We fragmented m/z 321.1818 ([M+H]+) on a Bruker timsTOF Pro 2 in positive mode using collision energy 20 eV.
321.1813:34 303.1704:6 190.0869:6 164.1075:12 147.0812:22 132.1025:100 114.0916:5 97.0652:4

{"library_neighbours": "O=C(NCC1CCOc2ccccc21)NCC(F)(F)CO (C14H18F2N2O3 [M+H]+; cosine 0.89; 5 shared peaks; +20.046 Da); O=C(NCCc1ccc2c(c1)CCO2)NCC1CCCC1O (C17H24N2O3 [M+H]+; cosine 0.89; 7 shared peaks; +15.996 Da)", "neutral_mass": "320.1736", "formula": "C17H24N2O4", "fragments": "303.1704 C17H23N2O3+, 190.0869 C11H12NO2+, 164.1075 C10H14NO+, 147.0812 C10H11O+, 132.1025 C6H14NO2+", "rdbe": "7", "smiles": "C1Cc2cc(CCNC(=O)NCC3(CO)CCOC3)ccc2O1"}
